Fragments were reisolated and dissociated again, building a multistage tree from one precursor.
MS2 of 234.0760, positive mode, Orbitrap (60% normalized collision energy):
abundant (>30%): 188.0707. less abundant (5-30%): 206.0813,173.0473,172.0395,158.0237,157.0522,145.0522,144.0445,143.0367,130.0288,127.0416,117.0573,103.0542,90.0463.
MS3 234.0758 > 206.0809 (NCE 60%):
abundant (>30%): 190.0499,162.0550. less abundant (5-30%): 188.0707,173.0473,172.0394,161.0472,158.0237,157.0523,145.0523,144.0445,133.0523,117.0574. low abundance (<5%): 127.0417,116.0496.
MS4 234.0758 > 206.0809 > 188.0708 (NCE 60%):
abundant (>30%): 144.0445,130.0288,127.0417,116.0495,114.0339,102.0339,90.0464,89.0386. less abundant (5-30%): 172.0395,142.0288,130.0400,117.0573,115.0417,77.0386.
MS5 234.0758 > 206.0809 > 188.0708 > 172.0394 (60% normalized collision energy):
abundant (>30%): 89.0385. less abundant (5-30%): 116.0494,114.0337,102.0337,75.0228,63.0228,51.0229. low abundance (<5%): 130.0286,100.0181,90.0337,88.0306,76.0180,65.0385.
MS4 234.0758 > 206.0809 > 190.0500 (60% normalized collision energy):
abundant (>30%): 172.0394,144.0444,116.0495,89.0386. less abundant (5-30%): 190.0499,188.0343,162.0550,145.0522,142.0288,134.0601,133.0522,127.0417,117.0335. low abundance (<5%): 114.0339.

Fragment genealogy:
C12H12NO4+ -(CO)-> C11H12NO3+ -(H2O)-> C11H10NO2+ -(CH4)-> C10H6NO2+
C12H12NO4+ -(CO)-> C11H12NO3+ -(CH4)-> C10H8NO3+
Q: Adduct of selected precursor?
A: [M+H]+
Q: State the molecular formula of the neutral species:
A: C12H11NO4
Q: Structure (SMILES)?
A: O(C)c1cc2ccc(C(=O)O)nc2cc1OC
